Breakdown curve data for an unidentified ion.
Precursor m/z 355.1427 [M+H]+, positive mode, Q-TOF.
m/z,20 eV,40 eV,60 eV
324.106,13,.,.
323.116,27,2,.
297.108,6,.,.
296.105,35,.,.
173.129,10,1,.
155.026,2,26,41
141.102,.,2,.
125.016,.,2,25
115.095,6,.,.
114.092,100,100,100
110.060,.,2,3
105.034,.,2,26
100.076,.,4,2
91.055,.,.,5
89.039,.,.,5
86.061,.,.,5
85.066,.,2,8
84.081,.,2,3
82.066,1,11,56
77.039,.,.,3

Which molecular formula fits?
C17H23ClN2O4
Any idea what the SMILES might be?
CNC(=O)C1(COC)CCCN1C(=O)Cc1cccc(OC)c1Cl
Best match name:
1-[2-(2-chloro-3-methoxyphenyl)acetyl]-2-(methoxymethyl)-N-methylpyrrolidine-2-carboxamide
